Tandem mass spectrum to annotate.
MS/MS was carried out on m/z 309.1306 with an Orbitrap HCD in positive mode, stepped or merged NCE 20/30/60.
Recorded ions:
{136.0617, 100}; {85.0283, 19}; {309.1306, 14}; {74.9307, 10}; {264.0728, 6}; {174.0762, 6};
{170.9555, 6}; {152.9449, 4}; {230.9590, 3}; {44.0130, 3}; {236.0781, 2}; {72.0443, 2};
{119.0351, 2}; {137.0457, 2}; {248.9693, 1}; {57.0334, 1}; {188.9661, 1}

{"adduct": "[M+H]+", "neutral_mass": "308.1233", "fragments": "264.0728 C10H10N5O4+; 174.0762 C7H12NO4+; 136.0617 C5H6N5+; 85.0283 C4H5O2+", "formula": "C12H16N6O4", "rdbe": "8", "smiles": "CCNC(=O)C1OC(n2cnc3c(N)ncnc32)C(O)C1O", "name": "N-ETHYL-5'-CARBOXAMIDO ADENOSINE"}
